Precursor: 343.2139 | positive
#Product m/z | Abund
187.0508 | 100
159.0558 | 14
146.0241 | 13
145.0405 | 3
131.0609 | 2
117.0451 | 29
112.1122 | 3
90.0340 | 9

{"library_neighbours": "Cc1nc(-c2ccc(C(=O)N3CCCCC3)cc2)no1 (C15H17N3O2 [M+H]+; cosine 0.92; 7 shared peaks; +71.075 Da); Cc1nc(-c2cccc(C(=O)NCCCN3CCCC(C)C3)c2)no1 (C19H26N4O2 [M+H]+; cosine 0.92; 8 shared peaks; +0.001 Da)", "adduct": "[M+H]+", "formula": "C19H26N4O2", "smiles": "C1CC(C)CN(CCCNC(=O)c2ccc(-c3noc(C)n3)cc2)C1", "instrument": "Bruker timsTOF Pro 2", "collision_energy": "60 eV", "ccs": "189.9"}
